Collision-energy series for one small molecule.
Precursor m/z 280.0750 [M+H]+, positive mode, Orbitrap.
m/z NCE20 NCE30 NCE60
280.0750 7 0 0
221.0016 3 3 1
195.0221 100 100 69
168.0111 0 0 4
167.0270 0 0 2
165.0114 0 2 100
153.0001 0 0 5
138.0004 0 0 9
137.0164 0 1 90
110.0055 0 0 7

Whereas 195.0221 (C8H7N2O2S+) is the most intense fragment under gentle conditions, 165.0114 (C7H5N2OS+) prevails under harsh ones.
{"fragments": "195.0221 C8H7N2O2S+; 165.0114 C7H5N2OS+; 137.0164 C6H5N2S+", "formula": "C12H13N3O3S", "smiles": "CC(C)NC(=O)Nc1nc2cc3c(cc2s1)OCO3"}
